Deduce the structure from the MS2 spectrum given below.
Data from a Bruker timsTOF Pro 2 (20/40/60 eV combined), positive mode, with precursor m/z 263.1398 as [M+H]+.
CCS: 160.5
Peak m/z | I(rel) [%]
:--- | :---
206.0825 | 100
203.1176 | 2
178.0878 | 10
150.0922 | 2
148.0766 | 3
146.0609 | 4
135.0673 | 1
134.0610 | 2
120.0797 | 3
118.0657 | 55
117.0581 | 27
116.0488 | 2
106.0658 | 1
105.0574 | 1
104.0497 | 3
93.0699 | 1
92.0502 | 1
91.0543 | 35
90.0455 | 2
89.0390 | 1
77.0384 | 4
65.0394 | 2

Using [M+H]+, the arithmetic 263.1398 - 1.0073 gives 262.1325 Da for M.
Candidates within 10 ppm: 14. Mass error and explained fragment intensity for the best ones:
C7H18N8OS +0.4 ppm, 43%
C14H18N2O3 +3.0 ppm, 79%
C12H15FN6 -6.5 ppm, 49%
C7H15FN8O2 +8.9 ppm, 52%
C7H15FN8O2 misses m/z 206.0825; C14H18N2O3 gets it as C11H12NO3+.
Fragment-based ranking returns C14H18N2O3; error = +3.0 ppm, RDBE = 7.
Peak-by-peak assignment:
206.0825 C11H12NO3+, loss of C3H7N
178.0878 C10H12NO2+, loss of C4H7NO
118.0657 C8H8N+, loss of C6H11NO3
117.0581 C8H7N+, loss of C6H12NO3
91.0543 C7H7+, loss of C7H12N2O3
Which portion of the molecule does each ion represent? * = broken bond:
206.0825 *C(=O)c1ccc(C)c(NCC(=O)OC)c1
178.0878 *c1ccc(C)c(NCC(=O)OC)c1
118.0657 *CNc1cc(*)ccc1C
117.0581 *CNc1cc(*)ccc1C
The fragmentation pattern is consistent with COC(=O)CNc1cc(C(=O)NC2CC2)ccc1C, formula C14H18N2O3.
